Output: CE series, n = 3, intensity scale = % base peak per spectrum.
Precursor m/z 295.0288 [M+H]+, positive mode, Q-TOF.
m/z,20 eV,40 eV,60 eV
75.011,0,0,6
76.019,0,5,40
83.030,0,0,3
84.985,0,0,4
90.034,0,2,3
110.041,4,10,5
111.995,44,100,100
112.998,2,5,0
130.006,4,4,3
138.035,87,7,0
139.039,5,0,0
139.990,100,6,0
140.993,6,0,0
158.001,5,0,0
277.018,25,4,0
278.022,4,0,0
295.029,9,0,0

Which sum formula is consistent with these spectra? C13H8ClFN2O3. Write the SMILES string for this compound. O=C(O)c1ccc(F)c(NC(=O)c2ccc(Cl)cn2)c1.
